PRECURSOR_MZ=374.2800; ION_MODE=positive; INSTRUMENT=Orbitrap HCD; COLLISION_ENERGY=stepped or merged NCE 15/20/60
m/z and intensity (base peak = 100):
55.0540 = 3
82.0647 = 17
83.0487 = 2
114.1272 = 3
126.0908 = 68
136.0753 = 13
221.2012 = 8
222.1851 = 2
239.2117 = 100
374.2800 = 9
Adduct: [M+H]+
Formula: C22H35N3O2
Groups: amide; piperidine
Smiles: Cc1[nH]c(C(=O)N2CCC(CC(=O)NC3CCCCCC3)CC2)c(C)c1C
